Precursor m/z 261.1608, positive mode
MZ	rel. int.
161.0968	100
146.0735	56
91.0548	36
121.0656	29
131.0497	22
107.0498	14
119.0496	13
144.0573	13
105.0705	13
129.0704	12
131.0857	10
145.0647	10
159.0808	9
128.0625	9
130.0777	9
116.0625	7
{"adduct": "[M+H]+", "neutral_mass": "260.1525", "candidate_formulas": "C12H21FN2O3 (-0.4 ppm), C15H20N2O2 (+4.0 ppm), C10H21ClN6 (+7.3 ppm); 10 CHNOPSFCl formulas within 10 ppm", "formula": "C15H20N2O2", "precursor_ion": "C15H21N2O2+", "smiles": "COc1cccc2c1CCC(NC1(C(N)=O)CC1)C2", "instrument": "Bruker timsTOF Pro 2", "collision_energy": "40 eV"}
